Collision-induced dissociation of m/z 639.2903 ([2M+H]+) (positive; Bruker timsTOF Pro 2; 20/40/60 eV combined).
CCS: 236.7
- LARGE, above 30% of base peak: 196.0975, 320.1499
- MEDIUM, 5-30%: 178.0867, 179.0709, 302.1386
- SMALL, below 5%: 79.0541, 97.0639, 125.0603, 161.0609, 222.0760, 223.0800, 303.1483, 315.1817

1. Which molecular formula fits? C17H21NO5
2. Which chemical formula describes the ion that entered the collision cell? C34H43N2O10+
3. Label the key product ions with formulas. 320.1499 C17H22NO5+; 302.1386 C17H20NO4+; 196.0975 C10H14NO3+; 179.0709 C10H11O3+; 178.0867 C10H12NO2+
4. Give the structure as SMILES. COc1cc(C(=O)O)ccc1CCNC(=O)C1CC2CCC1O2
